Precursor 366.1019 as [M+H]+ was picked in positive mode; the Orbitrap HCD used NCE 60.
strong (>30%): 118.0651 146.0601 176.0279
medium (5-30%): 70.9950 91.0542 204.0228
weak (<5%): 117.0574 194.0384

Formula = C18H15N5O2S
Groups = amide, lactam, benzene ring, thiazole, pyrimidine
Smiles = O=C(Cc1csc(-c2ncccn2)n1)NCc1ccc2c(c1)CC(=O)N2
